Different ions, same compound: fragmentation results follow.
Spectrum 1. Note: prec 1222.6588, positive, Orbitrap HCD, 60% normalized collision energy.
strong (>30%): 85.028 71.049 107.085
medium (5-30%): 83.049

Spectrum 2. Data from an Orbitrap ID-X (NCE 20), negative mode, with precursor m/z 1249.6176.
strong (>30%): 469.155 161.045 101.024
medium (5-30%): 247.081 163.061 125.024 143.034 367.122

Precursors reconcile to 1204.6250 from 1222.6588 as [M+NH4]+, 1204.6194 from 1249.6176 as [M+HCOO]-.
formula	C59H96O25
fragments	from the [M+HCOO]- precursor, 469.155 C18H29O14-; 247.081 C10H15O7-; 163.061 C6H11O5-; 161.045 C6H9O5-; 101.024 C4H5O3-
class	Prenol lipids / Terpene glycosides
smiles	CC1OC(OC2C(CO)OC(OC(=O)C34CCC(C)(C)CC3C3=CCC5C6(C)CCC(OC7OCC(O)C(O)C7OC7OC(CO)C(O)C(O)C7OC7OC(C)C(O)C(O)C7O)C(C)(C)C6CCC5(C)C3(C)CC4)C(O)C2O)C(O)C(O)C1O
